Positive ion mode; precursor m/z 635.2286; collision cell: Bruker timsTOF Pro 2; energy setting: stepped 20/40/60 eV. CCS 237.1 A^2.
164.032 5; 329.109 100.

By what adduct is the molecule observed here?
[2M+Na]+
Give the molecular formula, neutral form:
C13H17F3N2O3
